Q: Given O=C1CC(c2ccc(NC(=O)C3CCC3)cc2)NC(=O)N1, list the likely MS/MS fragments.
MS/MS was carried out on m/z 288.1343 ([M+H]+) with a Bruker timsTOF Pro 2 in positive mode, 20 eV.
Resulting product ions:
{146.061;0.11 228.102;1.00 245.129;0.06 288.134;0.09}
